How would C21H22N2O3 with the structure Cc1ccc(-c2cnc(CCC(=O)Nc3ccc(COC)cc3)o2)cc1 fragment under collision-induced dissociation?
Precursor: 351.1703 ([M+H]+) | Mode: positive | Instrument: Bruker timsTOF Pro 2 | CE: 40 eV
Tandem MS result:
m/z	Intensity	assignment
91.0548	23	C7H7+
115.0549	34
117.0703	765
131.0863	71
172.0762	1000	C11H10NO+
174.0915	36	C11H12NO+
186.0921	42	C12H12NO+
214.0878	169	C13H12NO2+
CCS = 196.4
